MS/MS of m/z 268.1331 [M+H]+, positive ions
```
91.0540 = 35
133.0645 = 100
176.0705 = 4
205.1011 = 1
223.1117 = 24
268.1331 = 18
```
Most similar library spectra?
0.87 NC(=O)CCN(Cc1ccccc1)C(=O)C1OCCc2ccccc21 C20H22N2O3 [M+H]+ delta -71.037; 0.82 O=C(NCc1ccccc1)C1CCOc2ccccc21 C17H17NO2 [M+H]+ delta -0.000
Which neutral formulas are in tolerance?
C17H17NO2 (-0.4 ppm), C7H15F2N7O2 (+1.1 ppm), C12H20F3NS (-3.9 ppm), C11H23Cl2N3 (-4.0 ppm), C14H18FNO3 (-4.7 ppm); 11 CHNOPSFCl formulas within 5 ppm
Give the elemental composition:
C17H17NO2
Which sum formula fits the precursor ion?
C17H18NO2+
Annotate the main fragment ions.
223.1117 C16H15O+, 176.0705 C10H10NO2+, 133.0645 C9H9O+, 91.0540 C7H7+
Unsaturation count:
10
Groups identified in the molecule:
amide; benzene ring
Structure, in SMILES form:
O=C(NCc1ccccc1)C1OCCc2ccccc21
Which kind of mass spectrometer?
Orbitrap ID-X
CE:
15% (normalized)
